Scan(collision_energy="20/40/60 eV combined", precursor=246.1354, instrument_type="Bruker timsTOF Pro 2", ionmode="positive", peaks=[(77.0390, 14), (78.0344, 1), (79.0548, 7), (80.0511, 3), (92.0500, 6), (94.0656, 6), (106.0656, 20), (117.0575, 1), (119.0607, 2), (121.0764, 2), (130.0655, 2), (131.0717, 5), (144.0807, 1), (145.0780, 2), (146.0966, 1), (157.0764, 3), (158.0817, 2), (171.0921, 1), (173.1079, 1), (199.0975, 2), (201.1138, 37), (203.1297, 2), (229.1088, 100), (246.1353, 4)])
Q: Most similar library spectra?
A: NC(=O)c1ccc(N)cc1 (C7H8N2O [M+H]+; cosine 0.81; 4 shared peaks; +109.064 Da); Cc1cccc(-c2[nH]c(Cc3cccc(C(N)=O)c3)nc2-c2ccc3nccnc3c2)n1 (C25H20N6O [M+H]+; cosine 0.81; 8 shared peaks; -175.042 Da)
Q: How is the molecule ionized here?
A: [M+H]+
Q: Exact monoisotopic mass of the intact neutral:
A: 245.1277
Q: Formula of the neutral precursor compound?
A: C12H15N5O
Q: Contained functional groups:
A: amide; pyridine; pyrazole
Q: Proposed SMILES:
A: Cc1ccc(CNc2[nH]nc(C)c2C(N)=O)nc1
